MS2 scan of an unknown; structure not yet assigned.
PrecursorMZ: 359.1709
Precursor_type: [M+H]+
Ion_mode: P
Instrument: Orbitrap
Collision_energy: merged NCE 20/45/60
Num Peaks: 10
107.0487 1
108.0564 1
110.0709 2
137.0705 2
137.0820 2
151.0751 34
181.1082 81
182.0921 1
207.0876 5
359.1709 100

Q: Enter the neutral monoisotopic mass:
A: 358.1641
Q: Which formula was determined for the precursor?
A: C18H23N4O4+
Q: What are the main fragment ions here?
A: 207.0876 C9H11N4O2+, 181.1082 C8H13N4O+, 151.0751 C9H11O2+
Q: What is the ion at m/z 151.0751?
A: C9H11O2+
Q: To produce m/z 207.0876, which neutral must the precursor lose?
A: C9H12O2
Q: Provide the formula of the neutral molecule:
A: C18H22N4O4
Q: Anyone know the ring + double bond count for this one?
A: 10
Q: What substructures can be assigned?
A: amide, methoxy, aniline nitrogen, benzene ring, morpholine, pyrimidine
Q: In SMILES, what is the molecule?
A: COc1ccc(CC(=O)Nc2cc(N3CCOCC3)ncn2)cc1OC
